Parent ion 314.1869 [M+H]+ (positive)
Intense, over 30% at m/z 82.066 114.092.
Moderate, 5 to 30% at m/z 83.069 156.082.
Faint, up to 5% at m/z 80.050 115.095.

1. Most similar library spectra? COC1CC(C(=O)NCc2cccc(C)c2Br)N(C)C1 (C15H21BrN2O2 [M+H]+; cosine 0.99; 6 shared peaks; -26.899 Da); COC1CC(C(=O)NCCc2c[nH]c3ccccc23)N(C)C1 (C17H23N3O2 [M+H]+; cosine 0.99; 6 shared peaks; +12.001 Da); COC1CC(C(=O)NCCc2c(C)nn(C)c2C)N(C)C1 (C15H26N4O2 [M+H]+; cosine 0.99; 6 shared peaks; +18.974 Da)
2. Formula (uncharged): C18H23N3O2
3. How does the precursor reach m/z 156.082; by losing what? C7H14N2O2
4. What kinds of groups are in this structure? amide; methoxy; tertiary amine; benzene ring; pyridine; pyrrolidine
5. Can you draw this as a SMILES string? COC1CC(C(=O)NCCc2cnc3ccccc3c2)N(C)C1
6. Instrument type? Bruker timsTOF Pro 2
7. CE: 40 eV
8. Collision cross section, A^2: 170.4
